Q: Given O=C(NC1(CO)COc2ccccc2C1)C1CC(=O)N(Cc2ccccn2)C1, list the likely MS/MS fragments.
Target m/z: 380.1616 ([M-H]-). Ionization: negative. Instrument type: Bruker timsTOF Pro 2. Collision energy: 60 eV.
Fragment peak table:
98.0249 <100> [C4H4NO2-]
107.0504 <86> [C7H7O-]
133.0666 <25> [C9H9O-]
70.0297 <9> [C3H4NO-]
110.0253 <6> [C5H4NO2-]
131.0501 <4> [C9H7O-]
133.0401 <4> [C7H5N2O-]
148.0760 <3> [C9H10NO-]
106.0424 <2>
CCS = 192.9
